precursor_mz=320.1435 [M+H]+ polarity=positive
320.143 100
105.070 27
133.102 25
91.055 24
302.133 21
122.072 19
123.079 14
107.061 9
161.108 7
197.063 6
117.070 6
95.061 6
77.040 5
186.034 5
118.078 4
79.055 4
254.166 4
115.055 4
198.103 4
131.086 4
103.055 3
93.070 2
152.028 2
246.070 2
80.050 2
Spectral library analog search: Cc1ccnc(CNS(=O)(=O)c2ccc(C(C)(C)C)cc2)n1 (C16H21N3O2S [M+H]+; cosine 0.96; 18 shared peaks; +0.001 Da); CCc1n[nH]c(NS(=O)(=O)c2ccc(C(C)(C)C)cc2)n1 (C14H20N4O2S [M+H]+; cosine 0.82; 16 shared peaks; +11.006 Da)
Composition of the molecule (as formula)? C16H21N3O2S
Structure, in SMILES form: Cc1cnc(CNS(=O)(=O)c2ccc(C(C)(C)C)cc2)nc1
Instrument: Bruker timsTOF Pro 2
Collision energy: 20/40/60 eV combined
CCS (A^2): 183.0
